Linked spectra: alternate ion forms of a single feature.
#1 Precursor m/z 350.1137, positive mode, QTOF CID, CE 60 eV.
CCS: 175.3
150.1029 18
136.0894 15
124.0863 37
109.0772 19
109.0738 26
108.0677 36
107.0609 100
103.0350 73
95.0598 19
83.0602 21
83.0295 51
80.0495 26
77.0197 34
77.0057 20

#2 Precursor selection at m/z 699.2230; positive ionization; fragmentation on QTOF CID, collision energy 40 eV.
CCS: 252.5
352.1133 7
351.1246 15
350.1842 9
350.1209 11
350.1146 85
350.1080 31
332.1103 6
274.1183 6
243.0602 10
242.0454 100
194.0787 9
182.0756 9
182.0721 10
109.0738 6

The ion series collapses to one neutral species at 349.1064 from 350.1137 as [M+H]+; 349.1079 from 699.2230 as [2M+H]+.
{"formula": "C14H18F3N3O2S", "fragments": "from the [M+H]+ precursor, 107.0609 C6H7N2+, 103.0350 C5H5F2+, 83.0295 C5H4F+, 80.0495 C5H6N+, 77.0197 C3H3F2+", "smiles": "O=S1CCN(C(=O)CC2(C(F)(F)F)CC2)C(c2cnn(C)c2)C1"}
